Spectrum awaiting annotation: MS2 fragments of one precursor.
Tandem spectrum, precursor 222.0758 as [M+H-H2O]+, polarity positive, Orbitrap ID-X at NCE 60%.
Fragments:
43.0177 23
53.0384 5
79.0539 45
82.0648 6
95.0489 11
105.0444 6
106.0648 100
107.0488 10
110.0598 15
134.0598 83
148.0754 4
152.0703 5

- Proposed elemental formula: C11H13NO5
- Can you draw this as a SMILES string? OC(=O)CCc1c[nH]c(C(C)=O)c1CC(=O)O
- What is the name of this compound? 3-[5-acetyl-4-(carboxymethyl)-1H-pyrrol-3-yl]propanoic acid
